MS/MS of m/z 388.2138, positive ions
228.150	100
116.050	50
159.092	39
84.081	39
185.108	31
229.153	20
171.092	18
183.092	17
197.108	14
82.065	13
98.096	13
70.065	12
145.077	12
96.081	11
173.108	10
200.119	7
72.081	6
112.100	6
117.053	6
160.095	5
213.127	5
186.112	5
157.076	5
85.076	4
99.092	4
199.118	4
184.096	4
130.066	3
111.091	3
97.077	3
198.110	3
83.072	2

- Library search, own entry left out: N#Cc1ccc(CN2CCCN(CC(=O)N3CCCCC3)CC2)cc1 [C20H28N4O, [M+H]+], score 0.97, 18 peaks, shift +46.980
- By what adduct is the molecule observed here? [M+H]+
- Elemental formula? C23H25N5O
- Determine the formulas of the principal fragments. 228.150 C14H18N3+, 159.092 C10H11N2+, 116.050 C8H6N+
- Write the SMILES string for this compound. Cc1cccc(-c2noc(CN3CCCN(Cc4ccc(C#N)cc4)CC3)n2)c1
- Instrument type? Bruker timsTOF Pro 2
- CE: 40 eV
- Collision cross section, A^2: 195.4
